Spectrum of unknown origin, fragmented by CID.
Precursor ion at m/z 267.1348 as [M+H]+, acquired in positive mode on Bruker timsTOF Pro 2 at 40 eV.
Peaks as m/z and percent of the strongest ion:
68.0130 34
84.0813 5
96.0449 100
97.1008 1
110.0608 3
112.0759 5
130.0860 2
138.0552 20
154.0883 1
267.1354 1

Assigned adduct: [M+H]+. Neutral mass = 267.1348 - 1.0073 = 266.1275 Da.
Q: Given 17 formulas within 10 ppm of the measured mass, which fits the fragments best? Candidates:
C13H18N2O4 +3.3 ppm, 100%
C11H15FN6O -6.1 ppm, 99%
C7H19N6O3P +7.1 ppm, 88%
Fragment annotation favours C13H18N2O4, with a +3.3 ppm error and RDBE of 6.
The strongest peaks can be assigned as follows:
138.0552 C7H8NO2+, loss of C6H11NO2
112.0759 C6H10NO+, loss of C7H9NO3
96.0449 C5H6NO+, loss of C8H13NO3
84.0813 C5H10N+, loss of C8H9NO4; tetrahydropyridinium (piperidine type)
68.0130 C3H2NO+, loss of C10H17NO3
The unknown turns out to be 1-(3-ethyl-5-methyl-1,2-oxazole-4-carbonyl)piperidine-4-carboxylic acid; its formula is C13H18N2O4 and its SMILES is CCc1noc(C)c1C(=O)N1CCC(C(=O)O)CC1.
